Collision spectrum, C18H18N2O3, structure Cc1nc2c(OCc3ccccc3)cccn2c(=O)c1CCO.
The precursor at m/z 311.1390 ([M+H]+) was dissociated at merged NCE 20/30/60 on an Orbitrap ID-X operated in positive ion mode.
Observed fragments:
91.054 999
135.055 75
175.087 100
176.094 42
225.103 234
311.139 256
